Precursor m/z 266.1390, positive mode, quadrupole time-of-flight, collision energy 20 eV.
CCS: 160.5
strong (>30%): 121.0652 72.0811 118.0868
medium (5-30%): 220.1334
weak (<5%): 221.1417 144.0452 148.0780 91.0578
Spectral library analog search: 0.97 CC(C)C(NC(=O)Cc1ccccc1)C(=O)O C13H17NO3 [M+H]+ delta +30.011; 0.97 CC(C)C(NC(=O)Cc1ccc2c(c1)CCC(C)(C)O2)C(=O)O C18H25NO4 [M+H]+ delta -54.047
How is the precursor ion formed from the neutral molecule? [M+H]+
Calc. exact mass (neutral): 265.1314
What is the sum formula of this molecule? C14H19NO4
Do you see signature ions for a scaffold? 72.0811 = valine immonium
Enter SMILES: O=C(Cc1cccc(OC)c1)NC(C(=O)O)C(C)C
